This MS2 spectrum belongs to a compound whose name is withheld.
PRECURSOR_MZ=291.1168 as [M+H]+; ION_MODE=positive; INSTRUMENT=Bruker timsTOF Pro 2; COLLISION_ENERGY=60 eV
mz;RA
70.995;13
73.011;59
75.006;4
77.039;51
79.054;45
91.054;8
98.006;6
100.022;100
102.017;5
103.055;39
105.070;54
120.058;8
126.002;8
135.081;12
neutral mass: 290.1089
precursor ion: C15H19N2O2S+
fragments: 135.081 C9H11O+; 120.058 C8H8O+; 105.070 C8H9+; 103.055 C8H7+; 100.022 C4H6NS+; 91.054 C7H7+; 79.054 C6H7+; 77.039 C6H5+
diagnostic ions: 91.054 = benzyl/tropylium, 77.039 = phenyl
formula: C15H18N2O2S
rdbe: 8
groups: amide, methoxy, benzene ring, thiazole
smiles: COc1ccccc1C(C)N(C)C(=O)c1scnc1C
